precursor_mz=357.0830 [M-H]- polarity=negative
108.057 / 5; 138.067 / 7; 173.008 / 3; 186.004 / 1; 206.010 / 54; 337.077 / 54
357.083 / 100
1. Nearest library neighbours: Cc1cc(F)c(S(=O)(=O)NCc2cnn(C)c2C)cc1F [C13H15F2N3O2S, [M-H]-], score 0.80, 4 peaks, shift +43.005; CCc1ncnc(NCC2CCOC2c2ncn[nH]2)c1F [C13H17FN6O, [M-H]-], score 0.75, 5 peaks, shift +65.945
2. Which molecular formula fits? C14H16F2N4O3S
3. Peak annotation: 337.077 C14H14FN4O3S-; 206.010 C7H6F2NO2S-; 138.067 C6H8N3O-; 108.057 C5H6N3-
4. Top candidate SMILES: C1(c2ncn[nH]2)OCCC1CNS(=O)(=O)c1cc(C)c(F)cc1F
5. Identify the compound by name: 2,4-difluoro-5-methyl-N-{[(2S,3S)-2-(1H-1,2,4-triazol-5-yl)oxolan-3-yl]methyl}benzene-1-sulfonamide
6. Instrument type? Bruker timsTOF Pro 2
7. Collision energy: 20 eV
8. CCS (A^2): 176.4
